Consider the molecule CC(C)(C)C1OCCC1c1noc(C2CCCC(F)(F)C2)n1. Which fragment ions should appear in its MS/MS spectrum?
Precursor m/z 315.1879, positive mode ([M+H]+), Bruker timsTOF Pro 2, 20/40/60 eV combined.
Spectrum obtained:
79.054|16.2 <C6H7+>
99.061|32.5 <C6H8F+>
109.102|17.6 <C8H13+>
123.092|18.3
151.124|14.1
152.108|85.9
169.134|100.0 <C9H17N2O+>
315.188|39.8 <C16H25F2N2O2+>
